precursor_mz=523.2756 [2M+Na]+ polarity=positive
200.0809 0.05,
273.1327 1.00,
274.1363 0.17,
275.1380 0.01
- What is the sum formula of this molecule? C12H18N4O2
- What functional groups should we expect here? amide, pyrazole
- Translate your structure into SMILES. CCNC(=O)C1(NC(=O)c2cc[nH]n2)CCCC1
- Instrument: Bruker timsTOF Pro 2
- Energy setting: stepped 20/40/60 eV
- CCS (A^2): 230.2
